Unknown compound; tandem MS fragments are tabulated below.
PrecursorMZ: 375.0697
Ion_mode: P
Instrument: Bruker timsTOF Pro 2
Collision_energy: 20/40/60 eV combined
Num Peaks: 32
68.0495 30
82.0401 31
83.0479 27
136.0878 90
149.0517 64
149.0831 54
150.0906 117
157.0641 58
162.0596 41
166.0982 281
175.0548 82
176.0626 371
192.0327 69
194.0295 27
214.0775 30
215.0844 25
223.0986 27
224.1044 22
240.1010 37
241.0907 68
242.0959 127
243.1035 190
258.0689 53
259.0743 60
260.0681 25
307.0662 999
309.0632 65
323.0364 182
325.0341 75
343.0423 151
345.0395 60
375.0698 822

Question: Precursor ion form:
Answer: [M+H]+
Question: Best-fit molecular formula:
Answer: C14H16ClFN4O3S
Question: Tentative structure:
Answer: COCc1nc2n(n1)CCCC2NS(=O)(=O)c1c(F)cccc1Cl
